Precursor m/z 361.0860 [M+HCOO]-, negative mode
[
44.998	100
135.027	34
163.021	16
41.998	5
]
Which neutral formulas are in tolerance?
C14H18F2N2S2 (-0.5 ppm), C19H12F4 (+0.9 ppm), C16H16N2O3S (-1.2 ppm), C13H14F2N2O5 (+2.3 ppm); 35 CHNOPSFCl formulas within 5 ppm
Composition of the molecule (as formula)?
C16H16N2O3S
Can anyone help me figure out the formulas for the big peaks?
41.998 CNO-
Write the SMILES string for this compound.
Cc1noc(C)c1C(=O)NCC(c1ccco1)c1cccs1
MS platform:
Orbitrap ID-X
CE:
NCE 60%
